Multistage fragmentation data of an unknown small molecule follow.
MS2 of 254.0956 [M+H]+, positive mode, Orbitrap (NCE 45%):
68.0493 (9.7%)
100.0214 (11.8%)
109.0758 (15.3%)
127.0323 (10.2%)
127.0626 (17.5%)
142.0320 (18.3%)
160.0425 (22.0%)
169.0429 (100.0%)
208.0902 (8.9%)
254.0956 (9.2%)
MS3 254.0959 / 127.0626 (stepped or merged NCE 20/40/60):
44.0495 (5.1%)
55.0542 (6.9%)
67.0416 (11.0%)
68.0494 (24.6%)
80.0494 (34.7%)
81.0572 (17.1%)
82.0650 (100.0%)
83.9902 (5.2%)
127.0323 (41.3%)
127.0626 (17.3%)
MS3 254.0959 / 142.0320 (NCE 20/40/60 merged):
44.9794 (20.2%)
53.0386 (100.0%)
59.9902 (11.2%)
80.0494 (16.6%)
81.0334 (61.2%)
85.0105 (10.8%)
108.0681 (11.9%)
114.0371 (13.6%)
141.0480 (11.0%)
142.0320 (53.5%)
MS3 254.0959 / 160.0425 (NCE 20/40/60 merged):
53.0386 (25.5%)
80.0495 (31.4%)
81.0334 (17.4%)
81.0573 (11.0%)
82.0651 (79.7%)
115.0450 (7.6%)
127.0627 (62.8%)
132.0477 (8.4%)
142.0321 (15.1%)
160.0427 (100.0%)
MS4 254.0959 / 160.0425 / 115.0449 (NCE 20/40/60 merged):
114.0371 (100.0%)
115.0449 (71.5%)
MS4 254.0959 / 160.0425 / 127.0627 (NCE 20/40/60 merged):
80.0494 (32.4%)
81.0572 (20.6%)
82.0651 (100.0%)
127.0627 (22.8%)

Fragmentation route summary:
C11H16N3O2S+, minus C5H7N2S gives C6H9NO2+
Q: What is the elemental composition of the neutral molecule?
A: C11H15N3O2S
Q: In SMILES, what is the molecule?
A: O=C(O)C1CCCN(c2nc(C3CC3)ns2)C1
